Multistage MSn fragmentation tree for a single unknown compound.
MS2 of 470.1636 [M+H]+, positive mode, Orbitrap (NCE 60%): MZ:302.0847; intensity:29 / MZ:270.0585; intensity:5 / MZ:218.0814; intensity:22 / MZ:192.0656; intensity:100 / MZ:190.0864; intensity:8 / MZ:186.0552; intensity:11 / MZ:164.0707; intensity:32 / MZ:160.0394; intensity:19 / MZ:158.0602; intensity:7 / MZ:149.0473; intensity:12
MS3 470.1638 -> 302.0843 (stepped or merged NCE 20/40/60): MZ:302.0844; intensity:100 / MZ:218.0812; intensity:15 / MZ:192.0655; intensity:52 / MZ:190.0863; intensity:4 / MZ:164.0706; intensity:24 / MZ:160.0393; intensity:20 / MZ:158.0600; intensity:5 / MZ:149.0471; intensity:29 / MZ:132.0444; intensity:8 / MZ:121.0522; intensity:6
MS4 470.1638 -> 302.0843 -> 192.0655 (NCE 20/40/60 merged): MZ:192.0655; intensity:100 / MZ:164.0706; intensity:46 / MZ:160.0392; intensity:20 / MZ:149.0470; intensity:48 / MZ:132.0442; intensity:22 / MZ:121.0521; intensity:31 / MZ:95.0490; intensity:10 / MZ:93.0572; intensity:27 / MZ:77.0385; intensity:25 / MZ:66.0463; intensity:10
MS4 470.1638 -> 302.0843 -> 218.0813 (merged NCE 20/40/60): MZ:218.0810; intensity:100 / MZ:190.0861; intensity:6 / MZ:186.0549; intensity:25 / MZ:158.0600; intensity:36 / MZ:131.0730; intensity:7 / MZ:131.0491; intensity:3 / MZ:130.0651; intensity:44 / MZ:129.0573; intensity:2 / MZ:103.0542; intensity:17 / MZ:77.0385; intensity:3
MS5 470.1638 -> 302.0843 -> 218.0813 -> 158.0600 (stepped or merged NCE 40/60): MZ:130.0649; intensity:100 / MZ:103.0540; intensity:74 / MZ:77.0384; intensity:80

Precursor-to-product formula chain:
C25H28NO6S+ -(C9H12O3)-> C16H16NO3S+ -(C6H6S)-> C10H10NO3+
C25H28NO6S+ -(C9H12O3)-> C16H16NO3S+ -(C4H4S)-> C12H12NO3+ -(C2H4O2)-> C10H8NO+
- What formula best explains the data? C25H27NO6S
- Predicted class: Organoheterocyclic compounds > Quinolines and derivatives > Phenylquinolines
- Report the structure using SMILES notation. COC(=O)C1=C(C)NC2=C(C(=O)CC(c3cccs3)C2)C1c1ccc(OC)c(OC)c1OC
